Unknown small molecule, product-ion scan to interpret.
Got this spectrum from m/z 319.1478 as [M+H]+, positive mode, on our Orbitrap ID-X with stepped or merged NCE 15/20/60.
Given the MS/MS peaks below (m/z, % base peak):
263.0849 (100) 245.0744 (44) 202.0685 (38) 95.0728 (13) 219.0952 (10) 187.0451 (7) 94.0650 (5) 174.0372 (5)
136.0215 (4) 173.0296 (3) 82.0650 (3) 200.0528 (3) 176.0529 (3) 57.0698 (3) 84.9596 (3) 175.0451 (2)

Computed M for [M+H]+: 319.1478 - 1.0073 = 318.1405
With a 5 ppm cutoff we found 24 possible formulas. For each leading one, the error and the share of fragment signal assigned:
C9H24ClFN6OS +0.1 ppm, 65%
C8H24FN6O2PS +0.7 ppm, 91%
C11H21F3N2O5 +0.8 ppm, 89%
C17H22N2O2S +1.0 ppm, 99%
C16H24ClFO3 +2.3 ppm, 64%
Formula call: C17H22N2O2S | +1.0 ppm | RDBE 8
Fragment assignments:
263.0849 C13H15N2O2S+, loss of butene (C4H8)
245.0744 C13H13N2OS+, loss of C4H10O
219.0952 C12H15N2S+, loss of C5H8O2 (Boc group as isobutene + CO2)
202.0685 C12H12NS+, loss of C5H11NO2
95.0728 C6H9N+, loss of C11H14NO2S
Q: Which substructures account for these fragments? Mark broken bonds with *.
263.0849 *OC(=O)N1CCC(c2nc3ccccc3s2)CC1
245.0744 *C(=O)N1CCC(c2nc3ccccc3s2)CC1
219.0952 *N1CCC(c2nc3ccccc3s2)CC1
202.0685 *CCC(CC*)c1nc2ccccc2s1
Formula C17H22N2O2S - structure CC(C)(C)OC(=O)N1CCC(c2nc3ccccc3s2)CC1.
